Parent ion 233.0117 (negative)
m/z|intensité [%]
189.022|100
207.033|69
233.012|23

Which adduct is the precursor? [M-H]-. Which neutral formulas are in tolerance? C7H5F3N4S (+1.2 ppm), C6H12F2O3S2 (-2.6 ppm), C11H7ClN2O2 (-2.7 ppm), C6H4F2N4O4 (-4.6 ppm); 12 CHNOPSFCl formulas within 5 ppm. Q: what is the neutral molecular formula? C11H7ClN2O2. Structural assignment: c1ccc(-c2ncc(C(=O)O)cn2)c(Cl)c1. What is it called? 2-(2-CHLOROPHENYL)PYRIMIDINE-5-CARBOXYLIC ACID. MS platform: Orbitrap ID-X. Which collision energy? stepped or merged NCE 15/20/60.
